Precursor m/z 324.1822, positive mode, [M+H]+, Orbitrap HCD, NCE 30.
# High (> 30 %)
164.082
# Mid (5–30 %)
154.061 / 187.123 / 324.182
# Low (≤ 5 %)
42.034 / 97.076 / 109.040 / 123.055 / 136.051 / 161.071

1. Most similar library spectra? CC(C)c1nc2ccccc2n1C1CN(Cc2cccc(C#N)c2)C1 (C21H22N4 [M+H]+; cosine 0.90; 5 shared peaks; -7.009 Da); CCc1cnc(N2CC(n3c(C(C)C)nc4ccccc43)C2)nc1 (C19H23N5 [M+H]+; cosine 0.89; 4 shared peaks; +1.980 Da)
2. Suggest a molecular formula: C18H21N5O
3. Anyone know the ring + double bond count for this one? 11
4. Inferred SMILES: CC(C)c1nc2ccccc2n1C1CN(c2cc(=O)n(C)cn2)C1
